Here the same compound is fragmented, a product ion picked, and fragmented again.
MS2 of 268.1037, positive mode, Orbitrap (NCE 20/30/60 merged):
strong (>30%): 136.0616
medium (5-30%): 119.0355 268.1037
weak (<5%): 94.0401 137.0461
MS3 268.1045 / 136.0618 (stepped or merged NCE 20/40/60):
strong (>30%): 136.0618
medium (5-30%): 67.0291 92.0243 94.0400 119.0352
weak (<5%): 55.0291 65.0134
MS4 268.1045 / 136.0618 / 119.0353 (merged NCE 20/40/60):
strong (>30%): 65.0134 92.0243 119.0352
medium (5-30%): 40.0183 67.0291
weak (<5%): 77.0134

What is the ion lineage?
C10H14N5O4+, minus C5H8O4 gives C5H6N5+, minus H3N gives C5H3N4+
Precursor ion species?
[M+H]+
What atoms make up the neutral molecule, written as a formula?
C10H13N5O4
Top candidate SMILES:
Nc1ncnc2c1ncn2C1OC(CO)C(O)C1O
